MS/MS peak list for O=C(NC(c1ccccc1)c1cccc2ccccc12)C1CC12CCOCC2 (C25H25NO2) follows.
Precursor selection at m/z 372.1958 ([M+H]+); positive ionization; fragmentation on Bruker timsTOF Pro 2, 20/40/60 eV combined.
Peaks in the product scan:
- 202.078/368
- 215.086/147 C17H11+
- 216.093/106 C17H12+
- 217.102/1000 C17H13+
Ion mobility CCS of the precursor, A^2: 191.0
